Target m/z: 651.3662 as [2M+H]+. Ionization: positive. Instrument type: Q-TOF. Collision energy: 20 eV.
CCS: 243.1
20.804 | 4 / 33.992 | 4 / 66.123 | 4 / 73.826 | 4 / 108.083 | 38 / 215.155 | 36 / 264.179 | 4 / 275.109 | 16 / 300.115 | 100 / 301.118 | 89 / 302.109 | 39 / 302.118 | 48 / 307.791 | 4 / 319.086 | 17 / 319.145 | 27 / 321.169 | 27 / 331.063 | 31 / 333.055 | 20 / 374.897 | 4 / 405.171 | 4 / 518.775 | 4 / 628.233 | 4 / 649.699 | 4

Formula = C19H23N3O2
Smiles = CCn1ccc(CN(C)C(=O)CC2CC(=O)Nc3ccccc32)c1
